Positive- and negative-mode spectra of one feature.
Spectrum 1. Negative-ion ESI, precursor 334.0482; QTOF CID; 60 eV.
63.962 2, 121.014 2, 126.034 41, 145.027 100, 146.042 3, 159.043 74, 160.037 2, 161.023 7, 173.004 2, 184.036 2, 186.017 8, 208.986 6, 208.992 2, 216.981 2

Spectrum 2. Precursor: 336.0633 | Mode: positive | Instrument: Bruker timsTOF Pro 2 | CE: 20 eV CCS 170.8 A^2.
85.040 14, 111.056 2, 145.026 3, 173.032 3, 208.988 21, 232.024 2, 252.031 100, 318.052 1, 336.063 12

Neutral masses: 335.0555 from 334.0482 as [M-H]-, 335.0560 from 336.0633 as [M+H]+.
Composition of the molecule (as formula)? C12H12F3N3O3S. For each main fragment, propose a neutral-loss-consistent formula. from the [M-H]- precursor, 145.027 C7H4F3-. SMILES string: Cc1noc(C(C)NS(=O)(=O)c2cccc(C(F)(F)F)c2)n1. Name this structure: N-[1-(3-methyl-1,2,4-oxadiazol-5-yl)ethyl]-3-(trifluoromethyl)benzene-1-sulfonamide.
